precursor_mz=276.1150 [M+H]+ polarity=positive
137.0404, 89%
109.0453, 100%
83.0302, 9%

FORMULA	C14H14FN3O2
PRECURSOR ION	C14H15FN3O2+
FRAGMENTS	137.0404 C8H6FO+; 109.0453 C7H6F+
SMILES	Cc1cc(F)cc(C(=O)NCc2nnc(C3CC3)o2)c1
INSTRUMENT	Bruker timsTOF Pro 2
COLLISION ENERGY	40 eV
CCS	167.1
